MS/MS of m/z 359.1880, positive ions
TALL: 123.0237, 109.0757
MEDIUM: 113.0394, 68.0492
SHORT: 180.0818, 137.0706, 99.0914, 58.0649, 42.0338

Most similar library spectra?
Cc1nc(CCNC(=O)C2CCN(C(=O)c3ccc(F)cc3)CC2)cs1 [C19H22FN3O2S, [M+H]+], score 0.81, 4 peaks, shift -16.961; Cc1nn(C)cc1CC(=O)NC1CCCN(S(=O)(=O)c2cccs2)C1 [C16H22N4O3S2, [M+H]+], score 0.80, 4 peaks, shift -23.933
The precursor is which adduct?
[M+H]+
Which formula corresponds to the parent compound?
C19H23FN4O2
Note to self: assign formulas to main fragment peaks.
180.0818 C10H11FNO+; 137.0706 C7H9N2O+; 123.0237 C7H4FO+; 109.0757 C6H9N2+; 68.0492 C4H6N+
What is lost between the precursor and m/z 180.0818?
C9H13N3O
Report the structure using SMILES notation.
Cc1n[nH]c(C)c1CC(=O)N1CCCN(C(=O)c2ccc(F)cc2)CC1
Instrument:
Orbitrap ID-X
Energy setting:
60% (normalized)
